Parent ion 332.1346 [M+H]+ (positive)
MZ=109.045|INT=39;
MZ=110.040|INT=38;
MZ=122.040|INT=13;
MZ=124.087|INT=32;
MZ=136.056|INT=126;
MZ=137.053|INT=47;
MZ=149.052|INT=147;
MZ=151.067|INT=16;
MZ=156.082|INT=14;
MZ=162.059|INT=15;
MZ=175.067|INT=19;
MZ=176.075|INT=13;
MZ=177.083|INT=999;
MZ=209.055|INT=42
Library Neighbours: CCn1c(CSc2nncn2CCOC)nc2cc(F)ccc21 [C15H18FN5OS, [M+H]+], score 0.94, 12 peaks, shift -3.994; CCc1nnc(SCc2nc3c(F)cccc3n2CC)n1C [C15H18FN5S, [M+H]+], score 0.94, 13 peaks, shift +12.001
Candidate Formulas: C15H25NO3S2 (-0.8 ppm), C16H18FN5S (+1.9 ppm), C18H16F3N3 (-7.0 ppm), C12H24ClF2N3OS (-7.1 ppm); 52 CHNOPSFCl formulas within 10 ppm
Formula: C16H18FN5S
Rdbe: 10
Groups: thioether, benzene ring, imidazole, aryl fluoride
Smiles: C=CCn1c(C)nnc1SCc1nc2cc(F)ccc2n1CC
Name: 1-ethyl-5-fluoro-2-({[5-methyl-4-(prop-2-en-1-yl)-4H-1,2,4-triazol-3-yl]sulfanyl}methyl)-1H-1,3-benzodiazole
Instrument: Bruker timsTOF Pro 2
Collision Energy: 40 eV
Ccs: 176.9
